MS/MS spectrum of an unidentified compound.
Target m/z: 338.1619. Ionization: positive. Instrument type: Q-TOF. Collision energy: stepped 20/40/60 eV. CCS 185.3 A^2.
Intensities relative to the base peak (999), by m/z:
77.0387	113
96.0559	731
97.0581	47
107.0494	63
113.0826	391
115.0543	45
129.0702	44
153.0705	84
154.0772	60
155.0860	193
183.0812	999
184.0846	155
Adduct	[M+H]+
Formula	C18H19N5O2
Smiles	CC(NC(=O)NCc1ccc(Oc2ccccc2)cc1)c1nc[nH]n1
